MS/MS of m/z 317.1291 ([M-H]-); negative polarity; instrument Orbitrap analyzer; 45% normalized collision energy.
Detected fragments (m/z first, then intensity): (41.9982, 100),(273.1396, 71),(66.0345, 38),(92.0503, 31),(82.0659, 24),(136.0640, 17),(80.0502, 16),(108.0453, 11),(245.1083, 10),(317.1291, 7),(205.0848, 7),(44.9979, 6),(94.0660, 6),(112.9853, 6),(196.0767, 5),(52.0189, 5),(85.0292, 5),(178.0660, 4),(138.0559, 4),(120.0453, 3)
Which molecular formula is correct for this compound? C20H18N2O2. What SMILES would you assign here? O=C(Nc1onc2c1CCCC2)c1ccc(-c2ccccc2)cc1.
